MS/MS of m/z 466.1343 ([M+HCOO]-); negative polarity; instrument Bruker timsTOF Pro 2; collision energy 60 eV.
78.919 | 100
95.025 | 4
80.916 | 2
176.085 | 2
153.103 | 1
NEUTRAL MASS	421.1365
FORMULA	C20H28BrN3O2
FRAGMENTS	95.025 C4H3N2O-; 78.919 Br-
NAME	N-[2-(4-bromophenyl)-3-methylbutan-2-yl]-3-(3-tert-butyl-1,2,4-oxadiazol-5-yl)propanamide
SMILES	CC(C)C(C)(NC(=O)CCc1nc(C(C)(C)C)no1)c1ccc(Br)cc1
